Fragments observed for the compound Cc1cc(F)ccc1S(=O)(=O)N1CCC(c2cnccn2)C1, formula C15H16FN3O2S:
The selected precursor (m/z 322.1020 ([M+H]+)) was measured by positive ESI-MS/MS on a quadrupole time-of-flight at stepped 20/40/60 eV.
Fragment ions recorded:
S (> 30 %):
107.061 109.045 322.103
M (5–30 %):
83.030 119.061 148.088 173.008 212.050
CCS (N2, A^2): 167.9
